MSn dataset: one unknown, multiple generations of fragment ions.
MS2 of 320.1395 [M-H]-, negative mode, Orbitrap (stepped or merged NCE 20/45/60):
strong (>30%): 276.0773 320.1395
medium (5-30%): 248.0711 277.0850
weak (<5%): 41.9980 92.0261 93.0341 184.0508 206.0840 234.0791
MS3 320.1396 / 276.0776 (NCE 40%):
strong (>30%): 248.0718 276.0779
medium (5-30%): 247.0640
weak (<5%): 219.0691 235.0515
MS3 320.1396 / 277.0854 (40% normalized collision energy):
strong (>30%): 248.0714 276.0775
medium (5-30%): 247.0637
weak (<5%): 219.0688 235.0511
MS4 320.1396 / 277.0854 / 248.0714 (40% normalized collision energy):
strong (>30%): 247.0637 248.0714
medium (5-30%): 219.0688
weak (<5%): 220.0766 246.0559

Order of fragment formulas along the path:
C19H18N3O2-, minus C3H8 gives C16H10N3O2-
C19H18N3O2-, minus C3H7 gives C16H11N3O2-, minus HN2 gives C16H10NO2-
1. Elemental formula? C19H19N3O2
2. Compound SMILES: CC(C)Oc1ccc(C(=O)Nc2cccc(-c3ccn[nH]3)c2)cc1
